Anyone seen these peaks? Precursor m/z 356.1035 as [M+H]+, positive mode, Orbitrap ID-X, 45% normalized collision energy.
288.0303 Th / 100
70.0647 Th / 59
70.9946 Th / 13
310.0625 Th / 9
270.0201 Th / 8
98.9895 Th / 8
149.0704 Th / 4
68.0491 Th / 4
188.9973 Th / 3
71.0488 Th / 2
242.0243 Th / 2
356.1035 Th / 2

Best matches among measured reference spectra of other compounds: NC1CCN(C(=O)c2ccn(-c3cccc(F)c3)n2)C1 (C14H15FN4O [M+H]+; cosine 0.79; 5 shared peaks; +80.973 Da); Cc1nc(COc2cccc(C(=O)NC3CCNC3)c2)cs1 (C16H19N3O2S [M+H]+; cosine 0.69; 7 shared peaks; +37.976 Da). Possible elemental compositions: C15H18ClF4NO2 (0.0 ppm), C16H16F3N3OS (-1.1 ppm), C9H13F4N9S (+3.2 ppm), C17H17F3NO2P (+3.7 ppm), C11H20ClFN5O3P (-4.0 ppm); 48 CHNOPSFCl formulas within 5 ppm. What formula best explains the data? C16H16F3N3OS. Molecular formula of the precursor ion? C16H17F3N3OS+. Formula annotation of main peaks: 310.0625 C14H11F3N3S+, 270.0201 C12H7F3NOS+, 70.0647 C4H8N+, 68.0491 C4H6N+. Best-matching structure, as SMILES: Cc1sc(-c2ccc(C(F)(F)F)cc2)nc1C(=O)N1CCC(N)C1.
